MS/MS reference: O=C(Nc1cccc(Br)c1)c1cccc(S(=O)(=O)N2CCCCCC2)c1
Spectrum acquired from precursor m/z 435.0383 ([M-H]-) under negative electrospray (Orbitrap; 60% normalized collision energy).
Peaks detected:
m/z 41.998:38 <CNO-> / 63.962:443 <O2S-> / 64.970:388 <HO2S-> / 78.918:999 <Br-> / 108.021:84 / 162.059:870 <C6H12NO2S-> / 195.939:47 <C7H3BrNO-> / 272.978:567 <C13H8BrNO-> / 304.968:117.
